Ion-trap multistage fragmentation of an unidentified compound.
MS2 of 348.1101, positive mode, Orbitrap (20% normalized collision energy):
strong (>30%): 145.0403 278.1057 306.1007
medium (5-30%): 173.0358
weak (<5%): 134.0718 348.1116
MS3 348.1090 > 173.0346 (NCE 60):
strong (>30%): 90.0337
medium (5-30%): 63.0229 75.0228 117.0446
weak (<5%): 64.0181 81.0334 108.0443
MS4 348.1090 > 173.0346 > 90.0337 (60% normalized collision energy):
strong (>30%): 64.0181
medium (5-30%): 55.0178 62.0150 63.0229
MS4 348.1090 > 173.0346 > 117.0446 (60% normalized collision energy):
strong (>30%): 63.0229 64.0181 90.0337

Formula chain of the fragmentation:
C18H14N5O3+ -(C9H9N3O)-> C9H5N2O2+ -(C3HNO2)-> C6H4N+
C18H14N5O3+ -(C9H9N3O)-> C9H5N2O2+ -(C2O2)-> C7H5N2+
Adduct	[M+H]+
Formula	C18H13N5O3
Smiles	Cc1nc(-c2cccc(NC(=O)c3ccc(-c4ncon4)cc3)c2)no1
